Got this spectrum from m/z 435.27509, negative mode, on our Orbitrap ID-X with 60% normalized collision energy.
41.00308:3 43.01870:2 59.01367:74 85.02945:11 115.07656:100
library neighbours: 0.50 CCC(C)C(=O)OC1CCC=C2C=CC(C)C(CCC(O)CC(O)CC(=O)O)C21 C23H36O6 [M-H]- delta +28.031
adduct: [M-H]-
neutral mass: 436.2825
candidate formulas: C25H40O6 (-0.3 ppm), C19H41FN6S2 (+1.3 ppm), C24H35F3N4 (+2.3 ppm), C17H38FN8O2P (-3.6 ppm); 25 CHNOPSFCl formulas within 5 ppm
formula: C25H40O6
precursor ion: C25H39O6-
fragments: 115.07656 C6H11O2-; 85.02945 C4H5O2-; 59.01367 C2H3O2-
rdbe: 6
class: Hydroxy acids and derivatives / Medium-chain hydroxy acids and derivatives
name: Simvastatin acid
smiles: CCC(C)(C)C(=O)OC1CC(C)C=C2C=CC(C)C(CCC(O)CC(O)CC(=O)O)C21
